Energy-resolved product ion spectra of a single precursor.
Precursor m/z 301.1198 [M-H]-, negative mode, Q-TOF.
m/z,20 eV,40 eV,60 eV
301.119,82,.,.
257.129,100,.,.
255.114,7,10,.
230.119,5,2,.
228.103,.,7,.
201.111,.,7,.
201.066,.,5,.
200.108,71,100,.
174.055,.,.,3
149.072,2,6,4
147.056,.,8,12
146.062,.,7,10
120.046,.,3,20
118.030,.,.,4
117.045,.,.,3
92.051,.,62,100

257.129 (C15H17N2O2-) rules the low-energy spectrum, and 92.051 (C6H6N-) rules the high-energy one.
Formula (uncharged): C16H18N2O4
Annotation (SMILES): O=C(O)CNC(=O)c1ccc(NC(=O)C2CC3(CC3)C2)cc1
